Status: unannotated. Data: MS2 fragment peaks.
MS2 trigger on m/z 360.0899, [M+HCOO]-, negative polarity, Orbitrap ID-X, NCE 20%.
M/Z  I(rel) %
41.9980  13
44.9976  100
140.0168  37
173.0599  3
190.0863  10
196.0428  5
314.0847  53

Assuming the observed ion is [M+HCOO]-, M is 360.0899 - 44.9982 = 315.0917 Da.
Of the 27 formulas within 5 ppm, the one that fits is C17H17NO3S (-3.9 ppm, RDBE 10).
Main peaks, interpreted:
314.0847 C17H16NO3S-, loss of formic acid from the adduct (CH2O2)
196.0428 C9H10NO2S-, loss of C9H8O3
190.0863 C11H12NO2-, loss of C7H6O3S
173.0599 C11H9O2-, loss of C7H9NO3S
140.0168 C6H6NOS-, loss of C12H12O4
41.9980 CNO-, loss of C17H18O4S; cyanate
Bond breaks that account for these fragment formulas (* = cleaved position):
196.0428 *C(O)CCNC(=O)Cc1cccs1
190.0863 *NCCC(O)c1cc2ccccc2o1
173.0599 *CCC(O)c1cc2ccccc2o1
140.0168 *NC(=O)Cc1cccs1
Candidate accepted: O=C(Cc1cccs1)NCCC(O)c1cc2ccccc2o1, C17H17NO3S.
